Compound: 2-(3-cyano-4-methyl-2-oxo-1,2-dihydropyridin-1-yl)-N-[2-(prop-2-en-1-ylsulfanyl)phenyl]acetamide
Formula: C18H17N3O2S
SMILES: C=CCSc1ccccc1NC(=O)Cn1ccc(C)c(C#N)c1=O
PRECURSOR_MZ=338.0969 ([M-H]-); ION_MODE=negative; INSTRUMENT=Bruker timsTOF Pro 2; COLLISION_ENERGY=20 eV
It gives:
```text
338.096|100
147.056|98
269.062|59
236.083|36
268.055|32
133.041|12
150.002|12
164.054|4
```
CCS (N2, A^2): 179.7
